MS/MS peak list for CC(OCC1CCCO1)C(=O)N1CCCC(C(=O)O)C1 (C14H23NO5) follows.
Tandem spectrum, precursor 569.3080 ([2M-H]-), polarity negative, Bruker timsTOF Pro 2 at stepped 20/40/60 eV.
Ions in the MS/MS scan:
weak: 138.093 [C8H12NO-] 240.159 [C13H22NO3-]
medium: 156.104 [C8H14NO2-]
strong: 284.150 [C14H22NO5-]
